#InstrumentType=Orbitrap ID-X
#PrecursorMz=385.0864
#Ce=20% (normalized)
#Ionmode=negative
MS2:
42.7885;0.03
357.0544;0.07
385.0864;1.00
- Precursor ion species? [M-H]-
- If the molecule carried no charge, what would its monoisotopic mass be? 386.0936
- Neutral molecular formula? C19H18N2O5S
- What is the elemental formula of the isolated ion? C19H17N2O5S-
- Fragment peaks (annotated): 357.0544 C17H13N2O5S-
- Annotated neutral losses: C2H4 (ethylene) to 357.0544
- Which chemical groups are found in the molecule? aniline nitrogen, sulfonamide, benzene ring
- Which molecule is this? N-(2,3-DIHYDRO-1,4-BENZODIOXIN-6-YL)-4-(3,5-DIMETHYL-1,2-OXAZOL-4-YL)BENZENE-1-SULFONAMIDE
- Annotated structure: Cc1noc(C)c1-c1ccc(S(=O)(=O)Nc2ccc3c(c2)OCCO3)cc1
